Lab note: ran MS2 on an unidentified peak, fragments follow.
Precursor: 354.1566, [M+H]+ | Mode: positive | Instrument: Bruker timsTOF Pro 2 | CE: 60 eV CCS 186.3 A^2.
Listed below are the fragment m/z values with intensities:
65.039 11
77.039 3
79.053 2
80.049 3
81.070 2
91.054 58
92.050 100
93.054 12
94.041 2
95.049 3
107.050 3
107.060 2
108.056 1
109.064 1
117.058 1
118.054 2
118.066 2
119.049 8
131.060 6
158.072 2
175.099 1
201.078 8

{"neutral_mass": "353.1488", "precursor_ion": "C18H20N5O3+", "diagnostic_ions": "91.054 = benzyl/tropylium, 77.039 = phenyl", "formula": "C18H19N5O3", "smiles": "c1(Cn2ccc(NC(=O)NC(CO)c3cccc(O)c3)n2)ccccn1", "name": "1-[2-hydroxy-1-(3-hydroxyphenyl)ethyl]-3-{1-[(pyridin-2-yl)methyl]-1H-pyrazol-3-yl}urea"}
